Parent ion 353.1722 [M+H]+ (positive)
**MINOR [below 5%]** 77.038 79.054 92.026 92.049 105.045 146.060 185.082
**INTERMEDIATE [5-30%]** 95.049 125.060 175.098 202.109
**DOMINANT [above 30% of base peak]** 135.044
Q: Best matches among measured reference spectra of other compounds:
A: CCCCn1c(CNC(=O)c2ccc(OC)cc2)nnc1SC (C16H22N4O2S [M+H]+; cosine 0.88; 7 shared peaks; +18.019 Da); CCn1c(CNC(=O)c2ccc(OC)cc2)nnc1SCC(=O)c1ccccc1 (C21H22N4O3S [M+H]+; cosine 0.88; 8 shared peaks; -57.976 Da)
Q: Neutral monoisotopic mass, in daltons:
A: 352.1648
Q: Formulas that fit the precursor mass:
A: C20H23F3O2 (-0.3 ppm), C10H22ClFN10O (-0.4 ppm), C18H20N6O2 (+0.4 ppm), C15H29FN2O2S2 (-1.5 ppm), C17H25ClN4O2 (-4.8 ppm); 30 CHNOPSFCl formulas within 5 ppm
Q: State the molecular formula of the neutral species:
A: C18H20N6O2
Q: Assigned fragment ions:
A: 202.109 C10H12N5+, 175.098 C9H11N4+, 146.060 C9H8NO+, 135.044 C8H7O2+, 105.045 C6H5N2+, 95.049 C6H7O+, 92.026 C6H4O+, 77.038 C6H5+
Q: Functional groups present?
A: amide, methoxy, benzene ring, pyrazole
Q: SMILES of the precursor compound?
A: c1cc(C(=O)N2Cc3cn[nH]c3C(c3n[nH]c(CC)n3)C2)ccc1OC
Q: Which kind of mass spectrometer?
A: Orbitrap ID-X
Q: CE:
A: NCE 60%
